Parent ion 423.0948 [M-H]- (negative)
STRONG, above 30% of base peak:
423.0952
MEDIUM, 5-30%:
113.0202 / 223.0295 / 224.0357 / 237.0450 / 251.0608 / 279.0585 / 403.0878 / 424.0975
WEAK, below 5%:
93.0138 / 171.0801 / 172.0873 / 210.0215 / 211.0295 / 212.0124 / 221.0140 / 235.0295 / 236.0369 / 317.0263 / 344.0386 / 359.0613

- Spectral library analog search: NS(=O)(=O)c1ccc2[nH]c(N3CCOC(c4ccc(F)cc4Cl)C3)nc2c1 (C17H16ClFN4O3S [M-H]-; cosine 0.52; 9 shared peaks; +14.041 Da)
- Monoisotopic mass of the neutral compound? 424.1017
- State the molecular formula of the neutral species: C18H18F2N4O4S
- Equivalents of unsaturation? 11
- Resolved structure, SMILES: COc1cc(F)cc(F)c1C1CN(c2nc3cc(S(N)(=O)=O)ccc3[nH]2)CCO1
- Molecule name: 2-[2-(2,4-difluoro-6-methoxyphenyl)morpholin-4-yl]-1H-1,3-benzodiazole-5-sulfonamide
- Instrument: Bruker timsTOF Pro 2
- Energy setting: 20/40/60 eV combined
- CCS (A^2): 211.7
